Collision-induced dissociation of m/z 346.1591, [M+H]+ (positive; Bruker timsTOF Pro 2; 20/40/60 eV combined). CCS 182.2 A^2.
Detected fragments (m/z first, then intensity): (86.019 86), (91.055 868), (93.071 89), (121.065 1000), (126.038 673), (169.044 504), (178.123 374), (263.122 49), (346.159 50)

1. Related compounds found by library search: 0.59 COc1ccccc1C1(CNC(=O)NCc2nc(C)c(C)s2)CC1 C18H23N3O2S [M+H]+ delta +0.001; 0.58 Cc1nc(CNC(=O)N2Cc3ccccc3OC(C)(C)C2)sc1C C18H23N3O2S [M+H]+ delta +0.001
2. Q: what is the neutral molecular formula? C18H23N3O2S
3. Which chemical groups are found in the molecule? methoxy; urea; benzene ring; thiazole
4. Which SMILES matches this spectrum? COc1ccccc1CN(C(=O)NCc1nc(C)c(C)s1)C1CC1
